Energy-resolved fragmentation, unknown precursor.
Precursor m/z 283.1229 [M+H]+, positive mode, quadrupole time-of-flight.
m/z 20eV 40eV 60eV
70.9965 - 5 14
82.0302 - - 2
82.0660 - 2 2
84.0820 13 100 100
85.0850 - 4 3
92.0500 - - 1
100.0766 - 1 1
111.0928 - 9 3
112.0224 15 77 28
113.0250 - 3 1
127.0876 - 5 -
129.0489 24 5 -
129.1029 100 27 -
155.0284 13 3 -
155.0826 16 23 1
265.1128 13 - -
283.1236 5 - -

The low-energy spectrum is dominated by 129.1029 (C6H13N2O+), the high-energy spectrum by 84.0820 (C5H10N+).
Assign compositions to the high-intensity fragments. 265.1128 C12H17N4OS+; 155.0826 C7H11N2O2+; 155.0284 C6H7N2OS+; 129.1029 C6H13N2O+; 129.0489 C5H9N2S+; 112.0224 C5H6NS+; 84.0820 C5H10N+. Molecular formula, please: C12H18N4O2S. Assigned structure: n1c(CNC(=O)NC2CCCCNC2=O)csc1C.
